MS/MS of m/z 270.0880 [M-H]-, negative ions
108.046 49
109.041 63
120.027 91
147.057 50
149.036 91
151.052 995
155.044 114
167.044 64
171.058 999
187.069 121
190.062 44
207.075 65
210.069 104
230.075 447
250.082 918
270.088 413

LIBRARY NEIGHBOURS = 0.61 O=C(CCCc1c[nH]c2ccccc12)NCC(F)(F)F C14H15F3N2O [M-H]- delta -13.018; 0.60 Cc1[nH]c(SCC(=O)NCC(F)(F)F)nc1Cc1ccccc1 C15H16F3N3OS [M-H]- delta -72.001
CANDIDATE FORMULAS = C11H17ClF3NO (+0.7 ppm), C9H13F4N3O2 (+3.3 ppm), C12H18NO4P (-7.6 ppm), C13H18ClNO3 (-8.3 ppm); 24 CHNOPSFCl formulas within 10 ppm
FORMULA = C9H13F4N3O2
FRAGMENTS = 250.082 C9H11F3N3O2-; 230.075 C9H10F2N3O2-; 187.069 C8H9F2N2O-; 171.058 C7H8FN2O2-; 151.052 C7H7N2O2-
GROUPS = amide; tertiary amine; pyrrolidine; trifluoromethyl
SMILES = NC(=O)C1CC(F)CN1CC(=O)NCC(F)(F)F
INSTRUMENT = Bruker timsTOF Pro 2
COLLISION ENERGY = stepped 20/40/60 eV
